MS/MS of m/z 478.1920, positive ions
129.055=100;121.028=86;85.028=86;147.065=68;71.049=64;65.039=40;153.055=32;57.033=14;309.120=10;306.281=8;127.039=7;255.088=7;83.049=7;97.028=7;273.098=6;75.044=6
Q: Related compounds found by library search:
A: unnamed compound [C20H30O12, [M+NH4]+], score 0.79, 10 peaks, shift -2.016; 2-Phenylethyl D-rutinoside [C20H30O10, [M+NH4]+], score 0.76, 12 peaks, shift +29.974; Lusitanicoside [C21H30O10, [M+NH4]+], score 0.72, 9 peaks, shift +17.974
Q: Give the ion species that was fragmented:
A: [M+NH4]+
Q: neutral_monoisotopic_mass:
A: 460.1581
Q: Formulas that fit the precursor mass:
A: C20H28O12 (+0.2 ppm), C22H23ClF2N6O (-1.8 ppm), C13H25F5N4O8 (-2.3 ppm); 145 CHNOPSFCl formulas within 5 ppm
Q: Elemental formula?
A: C20H28O12
Q: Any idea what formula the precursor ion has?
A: C20H32NO12+
Q: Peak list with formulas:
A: 129.055 C6H9O3+; 121.028 C7H5O2+; 85.028 C4H5O2+
Q: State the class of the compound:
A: Organic oxygen compounds > Organooxygen compounds > Carbohydrates and carbohydrate conjugates
Q: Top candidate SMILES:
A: c1ccc(OC2OC(CO)C(O)C(O)C2OC2OC(C)C(O)C(O)C2O)c(C(=O)OC)c1
Q: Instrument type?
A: Orbitrap ID-X, MSn scans merged into one pseudo-MS2
Q: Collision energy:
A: stepped or merged NCE 15/20/40/60
